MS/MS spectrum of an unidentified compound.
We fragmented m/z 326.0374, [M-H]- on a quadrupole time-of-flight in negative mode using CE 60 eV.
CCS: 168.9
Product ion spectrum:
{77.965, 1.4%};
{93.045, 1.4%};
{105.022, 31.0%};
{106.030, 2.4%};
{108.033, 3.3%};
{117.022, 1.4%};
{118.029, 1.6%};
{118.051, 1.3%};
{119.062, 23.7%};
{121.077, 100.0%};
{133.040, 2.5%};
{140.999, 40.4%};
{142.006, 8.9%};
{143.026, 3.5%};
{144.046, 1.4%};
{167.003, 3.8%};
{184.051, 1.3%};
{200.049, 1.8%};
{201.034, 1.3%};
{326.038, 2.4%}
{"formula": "C13H14ClN3O3S", "smiles": "O=S(=O)(Nc1cc(O)ccc1Cl)c1cnc2n1CCCC2"}
